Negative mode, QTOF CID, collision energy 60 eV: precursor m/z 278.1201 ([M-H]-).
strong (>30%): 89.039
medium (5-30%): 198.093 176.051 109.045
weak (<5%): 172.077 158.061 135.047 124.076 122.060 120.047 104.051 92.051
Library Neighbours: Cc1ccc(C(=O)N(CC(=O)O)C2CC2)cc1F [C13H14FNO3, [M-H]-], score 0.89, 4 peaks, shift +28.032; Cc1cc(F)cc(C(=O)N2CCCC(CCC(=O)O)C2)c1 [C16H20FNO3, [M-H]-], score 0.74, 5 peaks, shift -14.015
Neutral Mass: 279.1271
Formula: C15H18FNO3
Smiles: Cc1cc(F)cc(C(=O)N2CCCC(C)C2C(=O)O)c1
